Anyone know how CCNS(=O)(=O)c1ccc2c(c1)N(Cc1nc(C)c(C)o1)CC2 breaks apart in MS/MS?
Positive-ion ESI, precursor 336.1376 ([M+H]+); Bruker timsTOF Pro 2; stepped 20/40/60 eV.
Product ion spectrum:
110.061 999 C6H8NO+
291.080 397 C14H15N2O3S+
227.119 183 C14H15N2O+
239.086 159 C11H15N2O2S+
131.073 83 C9H9N+
130.065 60 C9H8N+
132.081 46 C9H10N+
336.138 41 C16H22N3O3S+
185.107 38 C12H13N2+
184.100 29
183.092 28 C12H11N2+
69.034 26
143.073 24
118.065 24 C8H8N+
227.086 24 C10H15N2O2S+
